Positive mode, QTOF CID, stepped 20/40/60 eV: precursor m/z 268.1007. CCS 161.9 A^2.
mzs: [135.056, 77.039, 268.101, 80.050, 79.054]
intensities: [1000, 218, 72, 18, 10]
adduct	[M+H]+
candidate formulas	C11H11F2N5O (+1.0 ppm), C10H18FNO4S (-2.4 ppm), C11H14FN5S (-7.4 ppm); 16 CHNOPSFCl formulas within 10 ppm
formula	C11H11F2N5O
fragments	135.056 C7H7N2O+
smiles	O=C(Nc1cnn(C(F)F)c1)c1cc(C2CC2)[nH]n1
